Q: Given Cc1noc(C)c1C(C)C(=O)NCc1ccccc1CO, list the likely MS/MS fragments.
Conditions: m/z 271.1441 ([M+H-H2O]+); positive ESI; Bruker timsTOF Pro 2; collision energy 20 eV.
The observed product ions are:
82.065 8
118.065 5
120.081 100
124.076 78
271.145 20
